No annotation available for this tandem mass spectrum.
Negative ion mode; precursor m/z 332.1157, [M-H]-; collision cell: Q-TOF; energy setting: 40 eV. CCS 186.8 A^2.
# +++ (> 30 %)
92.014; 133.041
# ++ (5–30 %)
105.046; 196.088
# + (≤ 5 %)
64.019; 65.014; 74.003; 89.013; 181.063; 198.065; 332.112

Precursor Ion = C18H14N5O2-
Fragments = 198.065 C11H8N3O-; 133.041 C7H5N2O-; 105.046 C6H5N2-
Formula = C18H15N5O2
Rdbe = 14
Smiles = Cn1ccnc1-c1cccc(NC(=O)c2cc(-c3ccco3)[nH]n2)c1
